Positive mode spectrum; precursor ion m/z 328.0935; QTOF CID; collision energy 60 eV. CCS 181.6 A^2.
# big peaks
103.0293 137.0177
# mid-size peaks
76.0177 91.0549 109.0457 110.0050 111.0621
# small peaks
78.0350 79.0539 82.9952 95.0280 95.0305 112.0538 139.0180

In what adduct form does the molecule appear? [M+H]+
Formula: C14H15F2N3O2S
Product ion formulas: 109.0457 C4H7F2O+, 79.0539 C6H7+
Deduced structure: O=C(NCC1(O)CCC(F)(F)CC1)c1nc2cccnc2s1
